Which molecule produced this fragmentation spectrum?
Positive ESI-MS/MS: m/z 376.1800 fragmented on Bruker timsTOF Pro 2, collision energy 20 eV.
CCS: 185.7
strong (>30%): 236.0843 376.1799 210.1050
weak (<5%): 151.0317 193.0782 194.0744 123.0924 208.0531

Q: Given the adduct [M+H]+, what is the neutral mass? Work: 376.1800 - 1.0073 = 375.1727 Da.
10 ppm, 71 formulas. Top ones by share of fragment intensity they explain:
C18H25N5O2S -0.5 ppm, 100%
C13H26ClN9S +1.8 ppm, 100%
C15H23F2N5O4 +2.4 ppm, 100%
C20H26ClN3O2 +3.6 ppm, 100%
C20H26ClN3O2 or C18H25N5O2S? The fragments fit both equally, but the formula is C20H26ClN3O2 (+3.6 ppm, RDBE 9).
Fragment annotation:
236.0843 C13H15ClNO+, loss of C7H12N2O
210.1050 C12H17ClN+, loss of C8H10N2O2
151.0317 C9H8Cl+, loss of C11H19N3O2
Bond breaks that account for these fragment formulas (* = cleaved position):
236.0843 *C(=O)N1CCC(C)(c2ccc(Cl)cc2)CC1
210.1050 *N1CCC(C)(c2ccc(Cl)cc2)CC1
Structure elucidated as c1(CCNC(=O)N2CCC(C)(c3ccc(Cl)cc3)CC2)c(C)noc1C; its formula is C20H26ClN3O2.
Similar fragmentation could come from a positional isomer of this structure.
